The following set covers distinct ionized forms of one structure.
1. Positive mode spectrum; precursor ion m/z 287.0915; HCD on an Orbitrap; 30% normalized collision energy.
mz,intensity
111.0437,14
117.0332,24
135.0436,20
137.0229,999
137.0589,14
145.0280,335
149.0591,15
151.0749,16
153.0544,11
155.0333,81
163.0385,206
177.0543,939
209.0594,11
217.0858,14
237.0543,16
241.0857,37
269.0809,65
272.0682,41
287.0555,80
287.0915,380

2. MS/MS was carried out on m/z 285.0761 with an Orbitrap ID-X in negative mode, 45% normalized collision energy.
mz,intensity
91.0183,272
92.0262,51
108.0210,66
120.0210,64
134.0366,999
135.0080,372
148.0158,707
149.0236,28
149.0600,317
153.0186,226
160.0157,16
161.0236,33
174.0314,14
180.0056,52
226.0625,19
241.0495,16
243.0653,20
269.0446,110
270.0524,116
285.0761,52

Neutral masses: 286.0842 from 287.0915 as [M+H]+, 286.0834 from 285.0761 as [M-H]-.
FORMULA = C16H14O5
FRAGMENTS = from the [M-H]- precursor, 270.0524 C15H10O5-; 149.0600 C9H9O2-; 135.0080 C7H3O3-; 134.0366 C8H6O2-; 91.0183 C6H3O-
NAME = Homobutein
SMILES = COc1cc(C=CC(=O)c2ccc(O)cc2O)ccc1O
